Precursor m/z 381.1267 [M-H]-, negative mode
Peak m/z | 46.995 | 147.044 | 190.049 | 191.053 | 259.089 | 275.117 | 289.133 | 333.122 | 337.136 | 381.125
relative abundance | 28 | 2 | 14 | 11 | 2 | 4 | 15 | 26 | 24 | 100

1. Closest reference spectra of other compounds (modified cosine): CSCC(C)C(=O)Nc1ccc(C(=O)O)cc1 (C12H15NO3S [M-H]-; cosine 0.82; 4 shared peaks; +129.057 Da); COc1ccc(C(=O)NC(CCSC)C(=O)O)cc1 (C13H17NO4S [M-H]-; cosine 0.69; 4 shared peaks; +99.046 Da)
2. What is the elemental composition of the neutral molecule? C21H22N2O3S
3. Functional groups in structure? carboxylic acid; amide; thioether; benzene ring; indole
4. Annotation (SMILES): CSCCC(NC(=O)c1ccc2ccn(Cc3ccccc3)c2c1)C(=O)O
5. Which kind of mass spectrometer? Orbitrap ID-X
6. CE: 20% (normalized)
